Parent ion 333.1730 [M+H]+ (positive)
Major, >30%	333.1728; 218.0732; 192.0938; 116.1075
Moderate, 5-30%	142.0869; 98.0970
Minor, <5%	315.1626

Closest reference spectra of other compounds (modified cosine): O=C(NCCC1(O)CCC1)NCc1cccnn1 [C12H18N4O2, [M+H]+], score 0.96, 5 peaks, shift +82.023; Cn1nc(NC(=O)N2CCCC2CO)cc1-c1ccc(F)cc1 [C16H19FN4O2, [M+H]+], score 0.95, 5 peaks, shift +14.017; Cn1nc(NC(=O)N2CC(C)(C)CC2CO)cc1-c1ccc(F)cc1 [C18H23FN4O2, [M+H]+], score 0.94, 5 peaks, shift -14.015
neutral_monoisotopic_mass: 332.1649
Empirical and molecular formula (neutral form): C17H21FN4O2
Write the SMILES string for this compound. CC(O)C1CCCN1C(=O)Nc1cc(-c2ccc(F)cc2)n(C)n1
Which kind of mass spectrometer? Bruker timsTOF Pro 2
Energy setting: 20 eV
Collision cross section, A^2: 180.5
